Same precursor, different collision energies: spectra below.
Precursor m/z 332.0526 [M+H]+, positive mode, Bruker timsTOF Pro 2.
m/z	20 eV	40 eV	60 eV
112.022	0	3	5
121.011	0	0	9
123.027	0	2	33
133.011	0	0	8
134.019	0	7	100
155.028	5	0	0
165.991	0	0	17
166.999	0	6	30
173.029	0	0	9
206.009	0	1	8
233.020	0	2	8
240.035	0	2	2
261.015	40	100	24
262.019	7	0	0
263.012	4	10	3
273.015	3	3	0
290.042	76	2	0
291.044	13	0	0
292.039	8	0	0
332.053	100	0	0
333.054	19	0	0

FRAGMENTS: 290.042 C13H12N3OS2+, 261.015 C12H9N2OS2+, 123.027 C7H7S+
FORMULA: C15H13N3O2S2
SMILES: CC(=O)N1CCc2sc(-c3csc(-c4cocn4)n3)cc2C1
